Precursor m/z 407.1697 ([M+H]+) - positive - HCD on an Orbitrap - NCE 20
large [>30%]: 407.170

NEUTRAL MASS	406.1627
CANDIDATE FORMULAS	C23H23FN4S (-0.8 ppm), C16H23N8O3P (-1.6 ppm), C13H24FN8O4P (-4.4 ppm); 73 CHNOPSFCl formulas within 5 ppm
FORMULA	C23H23FN4S
